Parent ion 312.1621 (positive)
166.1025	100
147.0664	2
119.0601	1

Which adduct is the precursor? [M+H]+
Neutral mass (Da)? 311.1546
Provide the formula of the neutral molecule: C17H18FN5
Annotated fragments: 166.1025 C10H13FN+
Elucidated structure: CCc1cc(NC(C)c2nnnn2-c2ccccc2)ccc1F
Instrument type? Orbitrap ID-X
Energy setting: NCE 20
